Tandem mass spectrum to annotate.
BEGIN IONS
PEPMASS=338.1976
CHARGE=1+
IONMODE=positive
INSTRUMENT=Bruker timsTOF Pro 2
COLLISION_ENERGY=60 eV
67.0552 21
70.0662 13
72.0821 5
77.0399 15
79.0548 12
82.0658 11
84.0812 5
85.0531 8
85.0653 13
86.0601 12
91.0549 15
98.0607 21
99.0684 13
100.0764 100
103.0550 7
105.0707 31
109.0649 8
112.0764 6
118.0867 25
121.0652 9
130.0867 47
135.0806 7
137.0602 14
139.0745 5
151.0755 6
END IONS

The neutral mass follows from [M+H]+ as 338.1976 - 1.0073 = 337.1903 Da.
Tolerance 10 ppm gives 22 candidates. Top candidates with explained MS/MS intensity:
C19H23N5O +0.2 ppm, 100%
C16H24FN5O2 -3.2 ppm, 100%
C18H27NO5 +4.2 ppm, 100%
C17H28N3O2P -4.7 ppm, 100%
C16H27N5OS -9.8 ppm, 100%
Tie-break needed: C18H27NO5 = C19H23N5O on fragment coverage. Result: C18H27NO5 (+4.2 ppm, RDBE 6).
Taking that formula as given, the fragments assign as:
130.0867 C6H12NO2+, loss of C12H16O3
118.0867 C5H12NO2+, loss of C13H16O3
105.0707 C8H9+, loss of C10H19NO5
100.0764 C5H10NO+, loss of C13H18O4
98.0607 C5H8NO+, loss of C13H20O4
77.0399 C6H5+, loss of C12H23NO5; phenyl
67.0552 C5H7+, loss of C13H21NO5
Everything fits COc1ccc2c(c1)OCCN(CC(O)COC1CCOCC1)C2, a C18H27NO5 molecule.
